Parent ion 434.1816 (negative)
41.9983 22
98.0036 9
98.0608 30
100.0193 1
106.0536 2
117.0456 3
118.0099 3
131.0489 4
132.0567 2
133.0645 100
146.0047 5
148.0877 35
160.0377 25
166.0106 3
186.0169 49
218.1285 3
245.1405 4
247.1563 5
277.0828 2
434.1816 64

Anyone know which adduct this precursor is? [M-H]-
Possible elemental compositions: C16H36ClFN3O3PS (+0.3 ppm), C21H24F3N5O2 (+1.5 ppm), C19H29F3N3O3P (-2.3 ppm), C21H33ClF2NO2P (-3.8 ppm), C14H27FN9O4P (-4.3 ppm); 71 CHNOPSFCl formulas within 5 ppm
Molecular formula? C21H24F3N5O2
How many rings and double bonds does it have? 11
Functional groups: amide; urea; benzene ring; imidazole; trifluoromethyl
Connectivity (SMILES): Cn1c(CNC(=O)C2CCC2)nc2c1CN(C(=O)Nc1ccc(C(F)(F)F)cc1)CC2
MS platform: Orbitrap ID-X, MSn scans merged into one pseudo-MS2
Energy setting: merged NCE 20/40/45/60
